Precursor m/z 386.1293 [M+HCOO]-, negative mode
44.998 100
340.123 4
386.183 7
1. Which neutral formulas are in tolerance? C17H19N5OS (+0.2 ppm), C12H22F2N3O4P (-1.5 ppm), C9H23N7O3S2 (+2.1 ppm), C14H17F2N5O3 (+3.4 ppm), C15H26Cl2FNO2 (-4.0 ppm); 26 CHNOPSFCl formulas within 5 ppm
2. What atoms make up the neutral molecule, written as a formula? C17H19N5OS
3. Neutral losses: CH2O2 (formic acid from the adduct) to 340.123
4. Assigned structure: CC(C)Sc1ccc2nnc(CCNC(=O)c3ccccc3)n2n1
5. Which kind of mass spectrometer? Orbitrap ID-X
6. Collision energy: NCE 20
